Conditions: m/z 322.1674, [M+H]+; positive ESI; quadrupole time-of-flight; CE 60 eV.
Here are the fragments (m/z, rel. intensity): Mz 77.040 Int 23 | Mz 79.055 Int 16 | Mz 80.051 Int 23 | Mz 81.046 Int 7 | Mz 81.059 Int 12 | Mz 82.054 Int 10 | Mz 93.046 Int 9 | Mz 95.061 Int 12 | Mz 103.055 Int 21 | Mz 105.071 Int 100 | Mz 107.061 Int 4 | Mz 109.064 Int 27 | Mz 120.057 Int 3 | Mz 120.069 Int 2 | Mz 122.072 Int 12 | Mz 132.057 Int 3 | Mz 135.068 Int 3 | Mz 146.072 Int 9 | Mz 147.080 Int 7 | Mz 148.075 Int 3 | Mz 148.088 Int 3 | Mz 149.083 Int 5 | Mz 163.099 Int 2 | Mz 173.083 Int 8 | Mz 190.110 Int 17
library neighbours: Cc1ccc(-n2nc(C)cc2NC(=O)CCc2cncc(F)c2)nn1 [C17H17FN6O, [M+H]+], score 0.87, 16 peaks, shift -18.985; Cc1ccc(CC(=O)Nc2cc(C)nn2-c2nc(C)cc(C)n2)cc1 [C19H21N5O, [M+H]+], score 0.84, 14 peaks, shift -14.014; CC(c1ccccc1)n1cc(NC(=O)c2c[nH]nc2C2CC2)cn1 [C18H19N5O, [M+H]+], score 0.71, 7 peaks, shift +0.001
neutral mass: 321.1590
formula: C18H19N5O
groups: amide; benzene ring; pyrazole
smiles: Cc1cccc(CC(=O)Nc2cc(C)nn2-c2ccc(C)nn2)c1
